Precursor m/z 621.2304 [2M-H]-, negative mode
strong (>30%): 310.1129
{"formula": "C15H21NO4S", "precursor_ion": "C30H41N2O8S2-", "fragments": "310.1129 C15H20NO4S-", "instrument": "Bruker timsTOF Pro 2", "collision_energy": "20 eV", "ccs": "244.7"}
